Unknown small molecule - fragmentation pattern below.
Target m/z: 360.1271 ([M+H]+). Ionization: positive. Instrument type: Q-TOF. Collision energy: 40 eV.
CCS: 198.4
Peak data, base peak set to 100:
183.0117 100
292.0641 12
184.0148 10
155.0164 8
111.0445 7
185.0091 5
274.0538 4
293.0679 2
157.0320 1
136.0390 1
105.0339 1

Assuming [M+H]+, what neutral mass results? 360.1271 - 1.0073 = 359.1198 Da.
Accurate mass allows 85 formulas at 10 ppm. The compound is C19H21NO4S (+1.9 ppm, 10 rings plus double bonds).
With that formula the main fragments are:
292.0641 C14H14NO4S+, loss of C5H8
274.0538 C14H12NO3S+, loss of C5H10O
183.0117 C8H7O3S+, loss of C11H15NO
155.0164 C7H7O2S+, loss of C12H15NO2
Bond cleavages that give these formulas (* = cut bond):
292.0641 *Oc1cccc(NC(=O)c2cccc(S(C)(=O)=O)c2)c1
274.0538 *c1cccc(NC(=O)c2cccc(S(C)(=O)=O)c2)c1
183.0117 *C(=O)c1cccc(S(C)(=O)=O)c1
155.0164 *c1cccc(S(C)(=O)=O)c1
Everything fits CS(=O)(=O)c1cccc(C(=O)Nc2cccc(OC3CCCC3)c2)c1, a C19H21NO4S molecule.
